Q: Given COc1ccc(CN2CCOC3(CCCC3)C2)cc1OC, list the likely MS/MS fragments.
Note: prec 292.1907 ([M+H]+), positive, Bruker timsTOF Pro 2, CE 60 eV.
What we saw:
mass & RA & label \\
77.040 & 0.136 & C6H5+ \\
78.047 & 0.056 & C6H6+ \\
79.055 & 0.126 & C6H7+ \\
89.040 & 0.091 & C7H5+ \\
90.048 & 0.170 & C7H6+ \\
91.055 & 0.134 & C7H7+ \\
105.034 & 0.179 & C7H5O+ \\
106.042 & 0.164 & C7H6O+ \\
107.050 & 1.000 & C7H7O+ \\
118.042 & 0.057 & C8H6O+ \\
135.045 & 0.279 & C8H7O2+ \\
151.076 & 0.503 & C9H11O2+ \\
CCS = 172.7
